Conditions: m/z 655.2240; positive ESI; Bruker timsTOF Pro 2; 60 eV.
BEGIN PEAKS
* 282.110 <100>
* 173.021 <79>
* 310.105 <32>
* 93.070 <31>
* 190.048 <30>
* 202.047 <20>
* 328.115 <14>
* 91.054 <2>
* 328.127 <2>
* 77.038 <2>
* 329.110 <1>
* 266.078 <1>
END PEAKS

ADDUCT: [2M+H]+
FORMULA: C16H16F3NO3
FRAGMENTS: 328.115 C16H17F3NO3+; 310.105 C16H15F3NO2+; 282.110 C15H15F3NO+; 202.047 C9H7F3NO+; 173.021 C8H4F3O+; 93.070 C7H9+
DIAGNOSTIC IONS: 91.054 = benzyl/tropylium
SMILES: O=C(O)C1CC2CCC1N(C(=O)c1ccc(C(F)F)cc1F)C2
NAME: 2-[4-(difluoromethyl)-2-fluorobenzoyl]-2-azabicyclo[2.2.2]octane-6-carboxylic acid
